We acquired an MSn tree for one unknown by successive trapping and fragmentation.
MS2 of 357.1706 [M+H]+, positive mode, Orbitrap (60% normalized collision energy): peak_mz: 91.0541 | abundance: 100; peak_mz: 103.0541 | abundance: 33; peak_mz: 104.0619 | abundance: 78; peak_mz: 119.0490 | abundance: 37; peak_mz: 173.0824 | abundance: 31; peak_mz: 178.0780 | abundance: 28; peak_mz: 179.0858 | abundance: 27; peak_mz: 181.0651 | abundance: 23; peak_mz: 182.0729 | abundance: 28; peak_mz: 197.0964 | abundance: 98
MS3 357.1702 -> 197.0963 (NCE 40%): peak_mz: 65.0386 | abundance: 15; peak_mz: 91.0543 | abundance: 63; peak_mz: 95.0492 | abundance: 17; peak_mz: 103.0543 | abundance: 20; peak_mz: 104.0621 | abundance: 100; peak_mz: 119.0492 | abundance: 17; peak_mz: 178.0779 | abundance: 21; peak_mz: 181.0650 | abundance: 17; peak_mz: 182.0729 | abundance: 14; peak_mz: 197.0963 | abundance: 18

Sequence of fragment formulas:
C22H21N4O+ -(C8H8N4)-> C14H13O+
Q: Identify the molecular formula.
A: C22H20N4O
Q: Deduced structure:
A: Nc1ccc2ncnc(NCCc3ccc(Oc4ccccc4)cc3)c2c1
